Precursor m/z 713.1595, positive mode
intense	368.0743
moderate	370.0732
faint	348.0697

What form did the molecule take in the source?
[2M+Na]+
Determine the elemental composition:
C15H17F2NO4S
From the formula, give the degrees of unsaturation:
7
Instrument:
Bruker timsTOF Pro 2
Collision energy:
40 eV
CCS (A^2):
240.9
